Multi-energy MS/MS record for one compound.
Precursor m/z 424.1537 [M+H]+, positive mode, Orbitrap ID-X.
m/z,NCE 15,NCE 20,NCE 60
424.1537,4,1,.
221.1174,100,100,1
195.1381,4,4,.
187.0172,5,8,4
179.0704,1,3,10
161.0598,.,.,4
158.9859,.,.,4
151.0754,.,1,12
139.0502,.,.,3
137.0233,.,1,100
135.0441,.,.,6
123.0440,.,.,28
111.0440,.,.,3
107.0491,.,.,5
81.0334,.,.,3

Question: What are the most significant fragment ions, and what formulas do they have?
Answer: 221.1174 C13H17O3+; 179.0704 C10H11O3+; 151.0754 C9H11O2+
Question: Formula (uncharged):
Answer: C19H25N3O6S
Question: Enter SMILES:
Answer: c1(OCCC)cc(OCCC)ccc1C(=O)NS(=O)(=O)c1cnn2c1OCCC2
